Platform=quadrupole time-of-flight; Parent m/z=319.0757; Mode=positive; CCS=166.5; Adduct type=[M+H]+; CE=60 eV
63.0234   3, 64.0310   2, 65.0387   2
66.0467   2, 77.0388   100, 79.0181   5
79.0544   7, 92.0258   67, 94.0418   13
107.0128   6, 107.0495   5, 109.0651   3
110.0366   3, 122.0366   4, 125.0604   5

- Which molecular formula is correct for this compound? C15H14N2O4S
- Compound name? 1-(2,5-dimethoxybenzenesulfonyl)-1H-1,3-benzodiazole
- Structural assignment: c1cc(OC)c(S(=O)(=O)n2cnc3ccccc32)cc1OC
